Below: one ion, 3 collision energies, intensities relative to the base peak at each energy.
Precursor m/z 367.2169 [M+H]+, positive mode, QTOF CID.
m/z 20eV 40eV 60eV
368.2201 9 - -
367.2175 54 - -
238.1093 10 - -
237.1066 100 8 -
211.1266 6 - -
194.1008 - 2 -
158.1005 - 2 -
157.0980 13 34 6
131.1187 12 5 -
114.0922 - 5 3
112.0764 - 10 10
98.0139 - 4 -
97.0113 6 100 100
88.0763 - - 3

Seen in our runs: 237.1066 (C12H17N2OS+) tops the low-energy scan, 97.0113 (C5H5S+) tops the high-energy scan.
Question: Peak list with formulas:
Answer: 237.1066 C12H17N2OS+; 157.0980 C7H13N2O2+; 131.1187 C6H15N2O+; 112.0764 C6H10NO+; 97.0113 C5H5S+
Question: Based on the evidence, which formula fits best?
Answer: C18H30N4O2S
Question: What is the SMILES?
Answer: N(CC1CN(C)CCO1)C(=O)NCC1CCN(Cc2cccs2)CC1
Question: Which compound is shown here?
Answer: 3-[(4-methylmorpholin-2-yl)methyl]-1-({1-[(thiophen-2-yl)methyl]piperidin-4-yl}methyl)urea
